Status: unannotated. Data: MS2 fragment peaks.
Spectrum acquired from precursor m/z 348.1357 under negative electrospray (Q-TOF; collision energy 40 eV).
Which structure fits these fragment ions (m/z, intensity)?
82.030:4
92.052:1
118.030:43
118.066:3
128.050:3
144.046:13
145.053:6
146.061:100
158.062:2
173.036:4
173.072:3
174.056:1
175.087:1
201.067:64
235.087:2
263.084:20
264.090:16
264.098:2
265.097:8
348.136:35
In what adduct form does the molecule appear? [M-H]-. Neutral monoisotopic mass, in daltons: 349.1426. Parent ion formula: C20H18N3O3-. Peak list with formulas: 265.097 C16H13N2O2-, 264.090 C16H12N2O2-, 263.084 C16H11N2O2-, 201.067 C11H9N2O2-, 146.061 C9H8NO-, 145.053 C9H7NO-, 144.046 C9H6NO-, 118.030 C7H4NO-. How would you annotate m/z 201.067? C11H9N2O2-. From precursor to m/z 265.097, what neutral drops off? C4H5NO. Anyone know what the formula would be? C20H19N3O3. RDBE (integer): 13. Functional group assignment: amide, lactam, benzene ring. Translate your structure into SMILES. O=C1CCc2cc(C(=O)Nc3cccc(C(=O)NC4CC4)c3)ccc2N1.
